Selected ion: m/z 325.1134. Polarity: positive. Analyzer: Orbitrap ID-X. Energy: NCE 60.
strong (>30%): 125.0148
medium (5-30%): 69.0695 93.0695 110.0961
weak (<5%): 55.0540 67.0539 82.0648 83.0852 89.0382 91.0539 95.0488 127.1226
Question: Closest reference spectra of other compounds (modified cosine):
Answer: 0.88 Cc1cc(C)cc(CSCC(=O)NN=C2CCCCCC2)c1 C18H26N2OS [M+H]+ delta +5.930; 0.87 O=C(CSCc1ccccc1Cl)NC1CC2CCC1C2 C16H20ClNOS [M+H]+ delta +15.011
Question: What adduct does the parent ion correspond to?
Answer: [M+H]+
Question: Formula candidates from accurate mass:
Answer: C16H21ClN2OS (-0.6 ppm), C8H16F4N4O5 (+1.4 ppm), C14H17FN4O2S (+1.5 ppm), C12H22FN2O3PS (-3.6 ppm); 28 CHNOPSFCl formulas within 5 ppm
Question: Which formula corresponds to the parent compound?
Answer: C16H21ClN2OS
Question: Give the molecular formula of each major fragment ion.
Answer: 127.1226 C7H15N2+, 125.0148 C7H6Cl+, 110.0961 C7H12N+, 93.0695 C7H9+, 69.0695 C5H9+
Question: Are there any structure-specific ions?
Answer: 125.0148 = chlorobenzyl; 91.0539 = benzyl/tropylium
Question: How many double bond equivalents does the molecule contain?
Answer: 7
Question: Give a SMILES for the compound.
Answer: O=C(CSCc1ccccc1Cl)NN=C1CCCCCC1
